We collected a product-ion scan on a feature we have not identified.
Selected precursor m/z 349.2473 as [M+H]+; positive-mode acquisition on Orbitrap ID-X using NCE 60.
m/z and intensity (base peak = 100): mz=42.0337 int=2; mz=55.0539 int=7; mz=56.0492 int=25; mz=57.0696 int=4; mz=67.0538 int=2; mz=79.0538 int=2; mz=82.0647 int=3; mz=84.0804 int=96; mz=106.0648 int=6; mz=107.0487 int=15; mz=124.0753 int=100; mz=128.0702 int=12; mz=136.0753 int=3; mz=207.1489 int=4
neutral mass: 348.2413
precursor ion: C20H33N2O3+
fragments: 124.0753 C7H10NO+; 84.0804 C5H10N+; 56.0492 C3H6N+
diagnostic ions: 84.0804 = tetrahydropyridinium (piperidine type); 57.0696 = butyl cation
formula: C20H32N2O3
rdbe: 6
groups: aniline nitrogen; carbamate; benzene ring; piperidine
smiles: Cc1cc(N)c(OC(C)C)cc1C1CCN(C(=O)OC(C)(C)C)CC1
